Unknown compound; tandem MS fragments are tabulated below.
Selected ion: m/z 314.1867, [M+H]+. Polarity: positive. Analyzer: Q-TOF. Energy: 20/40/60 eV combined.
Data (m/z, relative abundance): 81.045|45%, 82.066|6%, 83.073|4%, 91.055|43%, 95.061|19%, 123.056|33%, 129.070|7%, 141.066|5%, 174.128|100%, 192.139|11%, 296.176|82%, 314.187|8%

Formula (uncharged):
C18H23N3O2
Notes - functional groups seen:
amide; alcohol; benzene ring; pyrrolidine; imidazole
Candidate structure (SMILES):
O=C(CCc1c[nH]cn1)N1CCCC1(CO)Cc1ccccc1
